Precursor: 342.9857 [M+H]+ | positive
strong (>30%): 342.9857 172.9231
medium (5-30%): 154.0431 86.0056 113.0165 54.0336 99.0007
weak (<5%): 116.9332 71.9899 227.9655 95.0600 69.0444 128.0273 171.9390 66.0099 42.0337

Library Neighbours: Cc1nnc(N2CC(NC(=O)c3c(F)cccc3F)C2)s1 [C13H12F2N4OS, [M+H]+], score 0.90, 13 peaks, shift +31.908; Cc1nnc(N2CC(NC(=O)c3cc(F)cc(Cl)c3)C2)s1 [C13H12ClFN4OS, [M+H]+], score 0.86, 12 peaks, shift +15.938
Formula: C11H11BrN4O2S
Fragments: 172.9231 C5H2BrO2+; 154.0431 C6H8N3S+; 113.0165 C4H5N2S+; 99.0007 C3H3N2S+; 54.0336 C3H4N+
Name: 5-Bromo-N-[1-(5-methyl-1,3,4-thiadiazol-2-yl)azetidin-3-yl]furan-2-carboxamide
Smiles: Cc1nnc(N2CC(NC(=O)c3ccc(Br)o3)C2)s1
Instrument: Orbitrap ID-X, MSn scans merged into one pseudo-MS2
Collision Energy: stepped or merged NCE 15/20/40/45/60
